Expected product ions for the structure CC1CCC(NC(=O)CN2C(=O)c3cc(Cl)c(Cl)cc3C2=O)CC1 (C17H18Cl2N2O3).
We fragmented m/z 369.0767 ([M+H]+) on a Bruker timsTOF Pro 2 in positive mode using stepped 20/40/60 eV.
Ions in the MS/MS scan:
abundant (> 30 %): 227.9620
less abundant (5–30 %): 272.9833,369.0771,200.9509,255.9568,97.1013
low abundance (≤ 5 %): 144.9609,172.9561,197.9521
